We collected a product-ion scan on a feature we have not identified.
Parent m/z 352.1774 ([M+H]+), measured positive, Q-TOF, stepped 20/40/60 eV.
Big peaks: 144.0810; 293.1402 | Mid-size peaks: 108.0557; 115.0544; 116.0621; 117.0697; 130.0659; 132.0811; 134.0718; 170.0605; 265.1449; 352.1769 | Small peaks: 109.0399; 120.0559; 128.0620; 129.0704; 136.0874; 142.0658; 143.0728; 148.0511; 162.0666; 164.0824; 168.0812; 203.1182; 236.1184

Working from [M+H]+: M = 352.1774 - 1.0073 = 351.1701 Da.
Formula: C19H21N5O2, +1.7 ppm, RDBE 12 (one of 41 candidates at 10 ppm).
Proposed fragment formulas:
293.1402 C17H17N4O+, loss of C2H5NO
170.0605 C11H8NO+, loss of C8H14N4O
144.0810 C10H10N+, loss of C9H12N4O2
134.0718 C7H8N3+, loss of C12H14N2O2
132.0811 C9H10N+, loss of C10H12N4O2
130.0659 C9H8N+, loss of C10H14N4O2
116.0621 C9H8+, loss of C10H14N5O2
115.0544 C9H7+, loss of C10H15N5O2
108.0557 C5H6N3+, loss of C14H16N2O2
Fragment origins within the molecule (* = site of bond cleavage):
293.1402 *C1Cc2ccccc2CN1Cc1cc(-c2cnn(C)c2)no1
170.0605 *CN1Cc2ccccc2CC1C(*)=O
144.0810 *CN1Cc2ccccc2CC1*
132.0811 *C1Cc2ccccc2CN1*
In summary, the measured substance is CNC(=O)C1Cc2ccccc2CN1Cc1cc(-c2cnn(C)c2)no1, of composition C19H21N5O2.
